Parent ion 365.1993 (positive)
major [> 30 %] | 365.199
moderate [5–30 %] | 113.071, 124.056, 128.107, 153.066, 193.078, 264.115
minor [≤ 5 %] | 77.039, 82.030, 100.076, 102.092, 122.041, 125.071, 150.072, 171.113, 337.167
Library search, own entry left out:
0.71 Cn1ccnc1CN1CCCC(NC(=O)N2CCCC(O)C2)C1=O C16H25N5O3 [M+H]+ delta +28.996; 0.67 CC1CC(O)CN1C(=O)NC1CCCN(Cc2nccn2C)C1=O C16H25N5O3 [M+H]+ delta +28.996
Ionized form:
[M+H]+
Based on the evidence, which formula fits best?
C18H25FN4O3
Major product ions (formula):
264.115 C13H15FN3O2+, 193.078 C10H10FN2O+, 153.066 C7H9N2O2+, 128.107 C7H14NO+, 124.056 C7H7FN+, 113.071 C5H9N2O+
Top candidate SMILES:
O=C(NCCN1CCCOCC1)NC1CCN(c2ccccc2F)C1=O
Record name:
3-[1-(2-fluorophenyl)-2-oxopyrrolidin-3-yl]-1-[2-(1,4-oxazepan-4-yl)ethyl]urea
Which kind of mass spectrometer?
Bruker timsTOF Pro 2
Energy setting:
stepped 20/40/60 eV
CCS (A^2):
176.9
